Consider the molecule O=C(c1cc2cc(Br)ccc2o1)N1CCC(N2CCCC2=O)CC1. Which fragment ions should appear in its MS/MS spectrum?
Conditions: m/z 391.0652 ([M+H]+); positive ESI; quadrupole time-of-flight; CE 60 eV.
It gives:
mass | Height | label
86.060 | 84 | C4H8NO+
88.031 | 27 | C7H4+
96.081 | 38 | C6H10N+
124.076 | 90 | C7H10NO+
166.950 | 681 | C7H4Br+
222.940 | 999 | C9H4BrO2+
